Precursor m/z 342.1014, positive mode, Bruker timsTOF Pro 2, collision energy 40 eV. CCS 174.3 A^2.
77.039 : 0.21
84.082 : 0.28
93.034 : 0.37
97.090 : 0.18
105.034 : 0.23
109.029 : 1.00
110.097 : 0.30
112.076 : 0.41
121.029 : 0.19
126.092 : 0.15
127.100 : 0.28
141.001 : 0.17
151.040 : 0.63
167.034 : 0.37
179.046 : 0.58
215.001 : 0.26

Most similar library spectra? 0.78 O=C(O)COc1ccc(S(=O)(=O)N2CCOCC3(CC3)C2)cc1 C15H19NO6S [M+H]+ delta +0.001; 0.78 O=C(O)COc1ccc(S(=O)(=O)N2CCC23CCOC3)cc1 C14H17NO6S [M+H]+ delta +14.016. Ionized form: [M+H]+. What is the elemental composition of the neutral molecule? C15H19NO6S. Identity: 2-[4-({2,2-dimethyl-3-oxabicyclo[3.1.0]hexan-1-yl}sulfamoyl)phenoxy]acetic acid. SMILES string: CC1(C)OCC2CC21NS(=O)(=O)c1ccc(OCC(=O)O)cc1.
